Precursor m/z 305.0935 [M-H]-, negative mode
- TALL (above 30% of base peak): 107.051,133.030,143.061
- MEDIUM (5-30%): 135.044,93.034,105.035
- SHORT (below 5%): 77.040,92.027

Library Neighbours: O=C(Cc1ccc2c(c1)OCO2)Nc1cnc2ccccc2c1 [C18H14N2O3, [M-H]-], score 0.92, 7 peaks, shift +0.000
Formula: C18H14N2O3
Groups: amide; benzene ring; pyridine
Smiles: O=C(Cc1ccc2c(c1)OCO2)Nc1ccc2ncccc2c1
Instrument: Bruker timsTOF Pro 2
Collision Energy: 40 eV
Ccs: 178.0
